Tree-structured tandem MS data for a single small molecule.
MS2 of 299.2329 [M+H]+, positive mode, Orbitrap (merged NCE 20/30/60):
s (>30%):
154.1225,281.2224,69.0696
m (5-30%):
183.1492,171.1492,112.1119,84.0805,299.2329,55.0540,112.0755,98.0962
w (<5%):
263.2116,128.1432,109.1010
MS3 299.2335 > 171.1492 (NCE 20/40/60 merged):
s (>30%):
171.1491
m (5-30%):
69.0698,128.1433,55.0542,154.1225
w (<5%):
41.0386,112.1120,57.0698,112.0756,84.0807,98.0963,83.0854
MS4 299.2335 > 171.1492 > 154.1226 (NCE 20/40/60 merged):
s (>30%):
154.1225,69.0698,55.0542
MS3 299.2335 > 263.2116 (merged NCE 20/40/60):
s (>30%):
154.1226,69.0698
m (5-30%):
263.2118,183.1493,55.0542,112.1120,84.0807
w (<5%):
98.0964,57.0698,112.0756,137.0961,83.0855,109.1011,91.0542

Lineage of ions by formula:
C16H31N2O3+ -(C7H12O2)-> C9H19N2O+ -(H3N)-> C9H16NO+
C16H31N2O3+ -(H4O2)-> C16H27N2O+
formula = C16H30N2O3
smiles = CC1(C)CCCN(C(=O)NCCC2(O)CCOCC2)CC1
